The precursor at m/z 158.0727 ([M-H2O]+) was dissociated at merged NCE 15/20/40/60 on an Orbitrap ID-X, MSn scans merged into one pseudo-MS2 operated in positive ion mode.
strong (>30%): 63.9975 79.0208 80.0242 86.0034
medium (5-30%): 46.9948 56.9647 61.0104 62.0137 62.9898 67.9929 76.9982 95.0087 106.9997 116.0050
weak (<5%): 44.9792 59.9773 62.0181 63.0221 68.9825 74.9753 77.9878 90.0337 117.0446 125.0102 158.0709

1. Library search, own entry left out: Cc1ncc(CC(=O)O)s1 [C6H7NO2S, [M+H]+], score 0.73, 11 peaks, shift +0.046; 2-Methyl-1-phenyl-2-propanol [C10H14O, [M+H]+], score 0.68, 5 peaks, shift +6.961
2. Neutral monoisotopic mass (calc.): 176.0837
3. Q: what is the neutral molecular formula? C11H12O2
4. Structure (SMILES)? Cc1ccccc1C1(C(=O)O)CC1
